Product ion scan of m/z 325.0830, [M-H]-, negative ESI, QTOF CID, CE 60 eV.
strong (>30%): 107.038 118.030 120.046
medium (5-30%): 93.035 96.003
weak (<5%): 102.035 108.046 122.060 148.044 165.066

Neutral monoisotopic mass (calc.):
326.0901
Formula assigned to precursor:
C15H15F2N2O2S-
Interpreted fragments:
120.046 C7H6NO-, 118.030 C7H4NO-, 107.038 C6H5NO-, 93.035 C6H5O-
Ion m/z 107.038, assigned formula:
C6H5NO-
Loss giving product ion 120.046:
C8H9F2NOS
Elemental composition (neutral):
C15H16F2N2O2S
rdbe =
8
Does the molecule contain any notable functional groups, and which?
amide, aniline nitrogen, benzene ring, thiophene
Which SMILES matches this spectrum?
N(CCc1cccs1)C(=O)CNc1ccccc1OC(F)F
